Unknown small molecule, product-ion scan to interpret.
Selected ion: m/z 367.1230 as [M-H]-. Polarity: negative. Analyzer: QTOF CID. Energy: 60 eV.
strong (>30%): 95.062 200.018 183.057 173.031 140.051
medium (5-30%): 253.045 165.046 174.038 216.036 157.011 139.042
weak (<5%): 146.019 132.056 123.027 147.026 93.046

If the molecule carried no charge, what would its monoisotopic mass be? 368.1307
Composition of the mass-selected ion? C19H19N4O2S-
Product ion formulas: 253.045 C14H9N2OS-; 200.018 C11H6NOS-; 174.038 C10H8NS-; 173.031 C10H7NS-; 95.062 C5H7N2-
m/z 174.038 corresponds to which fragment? C10H8NS-
Which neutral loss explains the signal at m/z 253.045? C5H10N2O
Which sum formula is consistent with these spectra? C19H20N4O2S
Total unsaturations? 12
Structural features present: amide, benzene ring, thiophene, imidazole
Top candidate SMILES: Cc1ncn(C(C)C(=O)Nc2sc(-c3ccccc3)cc2C(N)=O)c1C
